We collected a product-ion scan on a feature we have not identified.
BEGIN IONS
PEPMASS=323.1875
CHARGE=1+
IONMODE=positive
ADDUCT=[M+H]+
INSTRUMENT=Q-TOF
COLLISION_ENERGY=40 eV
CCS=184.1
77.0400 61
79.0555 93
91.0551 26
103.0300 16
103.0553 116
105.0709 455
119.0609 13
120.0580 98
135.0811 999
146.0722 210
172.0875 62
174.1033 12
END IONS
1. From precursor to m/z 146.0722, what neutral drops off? C11H15NO
2. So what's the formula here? C19H22N4O
3. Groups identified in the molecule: methoxy, tertiary amine, aniline nitrogen, nitrile, benzene ring, pyridine, piperazine
4. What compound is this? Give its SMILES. COc1ccc(CCN2CCN(c3cc(C#N)ccn3)CC2)cc1
